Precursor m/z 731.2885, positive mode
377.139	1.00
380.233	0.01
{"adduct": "[2M+Na]+", "formula": "C19H19FN4O2", "instrument": "Bruker timsTOF Pro 2", "collision_energy": "20/40/60 eV combined", "ccs": "259.3"}
